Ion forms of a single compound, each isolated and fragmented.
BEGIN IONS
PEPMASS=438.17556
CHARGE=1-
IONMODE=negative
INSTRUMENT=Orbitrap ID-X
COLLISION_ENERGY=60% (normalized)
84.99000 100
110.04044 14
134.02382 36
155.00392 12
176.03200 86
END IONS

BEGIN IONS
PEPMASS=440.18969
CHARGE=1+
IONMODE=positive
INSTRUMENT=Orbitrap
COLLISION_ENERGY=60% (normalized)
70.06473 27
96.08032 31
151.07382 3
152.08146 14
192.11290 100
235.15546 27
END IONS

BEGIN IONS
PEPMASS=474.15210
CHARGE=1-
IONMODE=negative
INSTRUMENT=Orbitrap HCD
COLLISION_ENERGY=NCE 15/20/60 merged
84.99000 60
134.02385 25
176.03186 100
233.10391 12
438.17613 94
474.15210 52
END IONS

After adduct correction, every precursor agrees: 439.1828 from 438.17556 as [M-H]-; 439.1824 from 440.18969 as [M+H]+; 439.1827 from 474.15210 as [M+Cl]-.
1. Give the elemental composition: C20H24F3N5O3
2. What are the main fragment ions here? from the [M-H]- precursor, 84.99000 CF3O-
3. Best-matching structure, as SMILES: Cn1nc(C2CCN(CC(=O)Nc3ccc(OC(F)(F)F)cc3)CC2)n(C2CC2)c1=O
